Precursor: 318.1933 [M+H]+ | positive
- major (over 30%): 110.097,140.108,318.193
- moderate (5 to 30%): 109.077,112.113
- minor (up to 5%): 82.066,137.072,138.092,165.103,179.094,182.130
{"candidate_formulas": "C16H23N5O2 (+2.7 ppm), C13H27ClF3N3 (+4.6 ppm), C13H27N5O2S (-8.0 ppm); 15 CHNOPSFCl formulas within 10 ppm", "formula": "C16H23N5O2", "smiles": "Cc1cc(C)n(Cc2nc(C3CN4CCCCC4CO3)no2)n1", "instrument": "Bruker timsTOF Pro 2", "collision_energy": "20/40/60 eV combined", "ccs": "184.9"}
